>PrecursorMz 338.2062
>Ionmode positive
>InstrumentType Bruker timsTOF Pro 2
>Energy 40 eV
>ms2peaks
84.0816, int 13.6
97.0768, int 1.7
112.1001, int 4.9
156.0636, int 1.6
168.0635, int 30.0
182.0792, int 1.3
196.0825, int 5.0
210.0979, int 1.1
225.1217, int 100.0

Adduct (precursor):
[M+H]+
So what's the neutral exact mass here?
337.1977
To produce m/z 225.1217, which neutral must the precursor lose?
C6H11NO
Peaks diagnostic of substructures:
84.0816 = tetrahydropyridinium (piperidine type)
Which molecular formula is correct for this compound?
C15H26F3N3O2
What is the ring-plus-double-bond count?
3
Best-matching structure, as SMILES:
CC(C(=O)N1CCCCC1)N1CCN(CC(O)C(F)(F)F)CC1
